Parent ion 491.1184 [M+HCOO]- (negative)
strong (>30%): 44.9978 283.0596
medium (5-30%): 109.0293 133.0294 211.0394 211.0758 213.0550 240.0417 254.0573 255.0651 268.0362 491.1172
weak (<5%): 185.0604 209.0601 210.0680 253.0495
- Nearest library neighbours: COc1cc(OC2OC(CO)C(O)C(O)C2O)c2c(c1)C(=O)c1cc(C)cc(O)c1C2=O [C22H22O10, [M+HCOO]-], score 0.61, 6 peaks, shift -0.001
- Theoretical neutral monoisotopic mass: 446.1213
- Predicted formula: C22H22O10
- Exercise: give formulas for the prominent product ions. 283.0596 C16H11O5-; 255.0651 C15H11O4-; 254.0573 C15H10O4-; 240.0417 C14H8O4-; 213.0550 C13H9O3-; 211.0394 C13H7O3-; 133.0294 C8H5O2-; 44.9978 CHO2-
- State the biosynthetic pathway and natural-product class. Shikimates and Phenylpropanoids > Isoflavonoids
- SMILES: OCC1OC(Oc2ccc3c(c2)OCC2c4cc5c(cc4OC32)OCO5)C(O)C(O)C1O
- Any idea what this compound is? Trifolirhizin
- Instrument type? Orbitrap ID-X, MSn scans merged into one pseudo-MS2
- Which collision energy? NCE 15/20/40/60 merged
